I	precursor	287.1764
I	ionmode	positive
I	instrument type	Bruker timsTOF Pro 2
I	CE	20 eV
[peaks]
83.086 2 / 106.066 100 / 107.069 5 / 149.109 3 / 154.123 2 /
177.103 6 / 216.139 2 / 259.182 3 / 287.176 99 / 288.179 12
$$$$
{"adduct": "[M+H]+", "formula": "C17H22N2O2", "fragments": "177.103 C10H13N2O+, 106.066 C7H8N+", "smiles": "C=C(C)CC(C)C(=O)N1Cc2ccccc2NC(=O)C1C"}
